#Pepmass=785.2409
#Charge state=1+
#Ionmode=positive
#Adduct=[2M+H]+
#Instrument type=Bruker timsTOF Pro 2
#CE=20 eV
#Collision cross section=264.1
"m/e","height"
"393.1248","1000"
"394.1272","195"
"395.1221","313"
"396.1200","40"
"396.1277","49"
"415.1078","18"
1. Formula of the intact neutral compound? C17H18ClFN6O2
2. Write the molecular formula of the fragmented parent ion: C34H37Cl2F2N12O4+
